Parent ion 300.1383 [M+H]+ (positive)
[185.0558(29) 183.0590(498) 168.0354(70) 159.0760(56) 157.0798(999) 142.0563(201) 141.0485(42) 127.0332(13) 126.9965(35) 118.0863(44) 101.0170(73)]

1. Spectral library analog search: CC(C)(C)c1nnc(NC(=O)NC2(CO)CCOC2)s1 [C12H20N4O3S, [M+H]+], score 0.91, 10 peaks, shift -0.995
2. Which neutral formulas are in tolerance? C13H21N3O3S (+2.2 ppm), C8H16F3N7O2 (-2.5 ppm), C18H18FNO2 (-3.8 ppm), C8H22ClN7OS (+5.1 ppm), C12H24Cl2FN3 (-7.0 ppm); 30 CHNOPSFCl formulas within 10 ppm
3. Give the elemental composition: C13H21N3O3S
4. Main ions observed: 183.0590 C8H11N2OS+, 157.0798 C7H13N2S+, 142.0563 C6H10N2S+
5. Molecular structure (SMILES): COC1COCC1NC(=O)Nc1ncc(C(C)(C)C)s1
6. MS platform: Bruker timsTOF Pro 2
7. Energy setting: 40 eV
8. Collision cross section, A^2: 170.0
